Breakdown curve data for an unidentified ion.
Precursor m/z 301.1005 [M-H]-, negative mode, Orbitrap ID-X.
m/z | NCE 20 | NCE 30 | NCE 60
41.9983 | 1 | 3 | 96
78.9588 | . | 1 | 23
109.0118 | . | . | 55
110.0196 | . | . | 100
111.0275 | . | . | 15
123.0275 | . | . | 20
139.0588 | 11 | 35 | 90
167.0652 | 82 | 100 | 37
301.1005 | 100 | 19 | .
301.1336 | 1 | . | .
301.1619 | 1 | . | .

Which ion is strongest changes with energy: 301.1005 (C16H17N2O2S-) at the low end, 110.0196 (C6H6S-) at the high end.
Formula: C16H18N2O2S
Smiles: CCc1ccc(C(C)=NNC(=O)C(O)c2ccccc2)s1
